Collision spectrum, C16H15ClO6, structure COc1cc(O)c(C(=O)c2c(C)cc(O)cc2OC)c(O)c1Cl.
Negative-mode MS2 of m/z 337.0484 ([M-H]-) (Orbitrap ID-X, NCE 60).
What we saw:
strong (>30%): 170.0374 198.0320 289.9975
medium (5-30%): 122.0375 130.9907 183.9567 226.0266 260.9953 262.0028
weak (<5%): 98.9644 105.0348 123.0453 124.9802 128.9750 137.0610 142.0425 149.0245 171.9934 183.0451
